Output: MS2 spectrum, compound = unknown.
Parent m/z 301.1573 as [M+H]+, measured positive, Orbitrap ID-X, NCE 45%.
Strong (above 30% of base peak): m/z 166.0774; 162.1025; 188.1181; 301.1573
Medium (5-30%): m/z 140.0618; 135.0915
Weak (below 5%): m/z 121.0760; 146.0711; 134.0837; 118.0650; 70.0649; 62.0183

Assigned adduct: [M+H]+. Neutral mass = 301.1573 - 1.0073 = 300.1500 Da.
Got 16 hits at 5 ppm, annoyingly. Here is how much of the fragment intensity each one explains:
C15H17FN6 +0.5 ppm, 99%
C8H25N6O2PS +1.0 ppm, 86%
C12H18F2N6O -3.3 ppm, 99%
Rather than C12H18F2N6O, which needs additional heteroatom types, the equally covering C15H17FN6 is selected (+0.5 ppm, RDBE 10).
The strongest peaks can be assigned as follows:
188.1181 C11H14N3+, loss of C4H4FN3
166.0774 C8H9FN3+, loss of C7H9N3
162.1025 C9H12N3+, loss of C6H6FN3
140.0618 C6H7FN3+, loss of C9H11N3
Which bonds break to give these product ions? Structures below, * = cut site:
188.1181 *CCN(CC*)c1cc(C2CC2)ncn1
166.0774 *CCN(CC*)c1ncncc1F
Our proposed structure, Fc1cncnc1N1CCN(c2cc(C3CC3)ncn2)CC1, matches the formula C15H17FN6.
